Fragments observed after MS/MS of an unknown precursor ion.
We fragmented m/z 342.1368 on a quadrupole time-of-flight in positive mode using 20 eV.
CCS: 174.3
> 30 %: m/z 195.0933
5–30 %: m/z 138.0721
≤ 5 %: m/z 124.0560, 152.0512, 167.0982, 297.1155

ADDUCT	[M+H]+
FORMULA	C17H16FN5O2
SMILES	N(C)(Cc1nc(-c2ccccn2)no1)C(C(N)=O)c1cccc(F)c1
NAME	2-(3-fluorophenyl)-2-[methyl({[3-(pyridin-2-yl)-1,2,4-oxadiazol-5-yl]methyl})amino]acetamide
